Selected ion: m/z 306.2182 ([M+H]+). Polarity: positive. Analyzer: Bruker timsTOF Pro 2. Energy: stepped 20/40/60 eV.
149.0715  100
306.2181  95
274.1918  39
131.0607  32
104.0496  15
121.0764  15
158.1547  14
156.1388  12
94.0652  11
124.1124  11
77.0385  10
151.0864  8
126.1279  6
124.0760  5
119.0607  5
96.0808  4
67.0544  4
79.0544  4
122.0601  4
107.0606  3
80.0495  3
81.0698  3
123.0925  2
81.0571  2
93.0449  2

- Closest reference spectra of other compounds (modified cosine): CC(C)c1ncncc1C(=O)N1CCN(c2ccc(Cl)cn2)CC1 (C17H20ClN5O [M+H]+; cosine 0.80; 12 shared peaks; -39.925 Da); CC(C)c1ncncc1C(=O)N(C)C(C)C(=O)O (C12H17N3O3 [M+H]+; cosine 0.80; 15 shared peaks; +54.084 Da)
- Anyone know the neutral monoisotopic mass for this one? 305.2103
- Which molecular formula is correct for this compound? C17H27N3O2
- NEUTRAL_LOSSES: CH4O (methanol) to 274.1918
- Please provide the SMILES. COCCC1CCCCN(C(=O)c2cncnc2C(C)C)C1
- Can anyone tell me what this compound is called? 3-(2-methoxyethyl)-1-[4-(propan-2-yl)pyrimidine-5-carbonyl]azepane
